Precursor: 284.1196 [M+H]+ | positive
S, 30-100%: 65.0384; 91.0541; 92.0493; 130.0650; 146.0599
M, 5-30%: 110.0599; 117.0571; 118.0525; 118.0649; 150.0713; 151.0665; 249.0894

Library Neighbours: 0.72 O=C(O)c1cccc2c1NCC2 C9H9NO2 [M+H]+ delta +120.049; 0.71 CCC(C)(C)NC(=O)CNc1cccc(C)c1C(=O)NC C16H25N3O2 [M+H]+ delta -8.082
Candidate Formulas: C16H14FN3O (+0.8 ppm), C9H22N3O3PS (+1.3 ppm), C18H18ClN (-1.6 ppm), C13H15F2N3O2 (-3.2 ppm), C8H21N5O2S2 (-4.7 ppm); 9 CHNOPSFCl formulas within 5 ppm
Formula: C16H14FN3O
Fragments: 249.0894 C15H11N3O+, 151.0665 C8H8FN2+, 91.0541 C7H7+
Smiles: Cc1ccccc1-n1c(CF)nc2ccc(N)cc2c1=O
Name: afloqualone
Instrument: Orbitrap ID-X
Collision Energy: NCE 60%
